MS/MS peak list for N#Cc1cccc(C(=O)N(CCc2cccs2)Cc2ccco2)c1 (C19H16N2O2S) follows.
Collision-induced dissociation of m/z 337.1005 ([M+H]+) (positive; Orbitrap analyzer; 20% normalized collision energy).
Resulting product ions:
ion at 269.0743, 28 [C15H13N2OS+]; ion at 130.0284, 9 [C8H4NO+]; ion at 111.0259, 3 [C6H7S+]; ion at 81.0330, 100 [C5H5O+]
